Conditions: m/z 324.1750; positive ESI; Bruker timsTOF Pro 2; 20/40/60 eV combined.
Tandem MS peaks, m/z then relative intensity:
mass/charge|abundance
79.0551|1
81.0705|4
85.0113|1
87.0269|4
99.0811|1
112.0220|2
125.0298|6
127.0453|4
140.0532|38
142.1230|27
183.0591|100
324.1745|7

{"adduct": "[M+H]+", "neutral_mass": "323.1667", "precursor_ion": "C16H26N3O2S+", "fragments": "183.0591 C8H11N2OS+, 142.1230 C8H16NO+, 140.0532 C7H10NS+", "formula": "C16H25N3O2S", "rdbe": "6", "groups": "urea, morpholine, thiazole", "smiles": "CCc1cnc(CCNC(=O)N2CCOC3(CCCC3)C2)s1", "name": "N-[2-(5-ethyl-1,3-thiazol-2-yl)ethyl]-6-oxa-9-azaspiro[4.5]decane-9-carboxamide"}
